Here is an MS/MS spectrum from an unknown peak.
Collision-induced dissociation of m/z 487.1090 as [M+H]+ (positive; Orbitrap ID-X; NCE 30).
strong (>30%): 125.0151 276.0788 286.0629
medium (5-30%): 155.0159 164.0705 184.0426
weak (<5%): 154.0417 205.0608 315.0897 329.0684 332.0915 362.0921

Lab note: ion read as [M+H]+, so M = 487.1090 - 1.0073 = 486.1017 Da.
Taking C24H23ClN2O5S from the 235 candidates at 5 ppm (+0.2 ppm error, RDBE 14).
Fragments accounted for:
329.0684 C17H14ClN2O3+, loss of C7H10O2S
286.0629 C16H13ClNO2+, loss of C8H11NO3S
184.0426 C8H10NO2S+, loss of C16H14ClNO3
164.0705 C9H10NO2+, loss of C15H14ClNO3S
155.0159 C7H7O2S+, loss of C17H17ClN2O3
125.0151 C7H6Cl+, loss of C17H18N2O5S; chlorobenzyl
Assigned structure O=S(=O)(c1ccc(C)cc1)N(CC(=O)Nc1ccc2c(c1)OCCO2)Cc1ccc(Cl)cc1; molecular formula C24H23ClN2O5S.
